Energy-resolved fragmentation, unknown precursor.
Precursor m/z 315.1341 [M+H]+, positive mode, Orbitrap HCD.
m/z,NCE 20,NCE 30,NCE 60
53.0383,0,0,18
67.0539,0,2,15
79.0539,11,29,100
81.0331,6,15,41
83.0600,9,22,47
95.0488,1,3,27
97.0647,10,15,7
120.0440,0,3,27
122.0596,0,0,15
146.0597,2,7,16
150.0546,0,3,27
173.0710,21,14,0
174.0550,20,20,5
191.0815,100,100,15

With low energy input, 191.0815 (C10H11N2O2+) is the prominent product ion; with high energy input, 79.0539 (C6H7+) is.
Top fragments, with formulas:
191.0815 C10H11N2O2+, 174.0550 C10H8NO2+, 173.0710 C10H9N2O+, 150.0546 C8H8NO2+, 146.0597 C9H8NO+, 122.0596 C7H8NO+, 120.0440 C7H6NO+, 97.0647 C6H9O+
Candidate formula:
C17H18N2O4
Give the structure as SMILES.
c1ccc2c(c1)OCC(Cc1noc(C3CC4CCC3O4)n1)O2
